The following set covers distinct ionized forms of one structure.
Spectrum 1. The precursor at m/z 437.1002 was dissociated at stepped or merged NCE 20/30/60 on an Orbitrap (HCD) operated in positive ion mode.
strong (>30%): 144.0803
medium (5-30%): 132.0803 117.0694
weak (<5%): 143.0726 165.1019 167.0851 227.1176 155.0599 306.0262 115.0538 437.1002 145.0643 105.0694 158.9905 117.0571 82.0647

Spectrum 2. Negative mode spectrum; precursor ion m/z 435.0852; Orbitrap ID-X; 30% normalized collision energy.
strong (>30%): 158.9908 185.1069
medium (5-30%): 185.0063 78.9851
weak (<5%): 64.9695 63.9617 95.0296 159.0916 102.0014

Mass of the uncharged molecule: 436.0929 from 437.1002 as [M+H]+, 436.0925 from 435.0852 as [M-H]-.
1. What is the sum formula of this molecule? C20H21FN2O4S2
2. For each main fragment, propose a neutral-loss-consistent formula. from the [M+H]+ precursor, 144.0803 C10H10N+; 143.0726 C10H9N+; 132.0803 C9H10N+
3. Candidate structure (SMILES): O=S1(=O)CC(NCCc2c[nH]c3ccccc23)C(S(=O)(=O)c2ccc(F)cc2)C1
